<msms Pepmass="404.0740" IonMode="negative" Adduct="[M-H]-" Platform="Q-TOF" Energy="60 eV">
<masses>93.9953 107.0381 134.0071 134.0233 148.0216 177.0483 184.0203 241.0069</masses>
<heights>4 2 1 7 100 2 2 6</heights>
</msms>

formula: C18H19N3O4S2
smiles: COc1ccc(NC(=O)CN(C)S(=O)(=O)c2ccc3nc(C)sc3c2)cc1
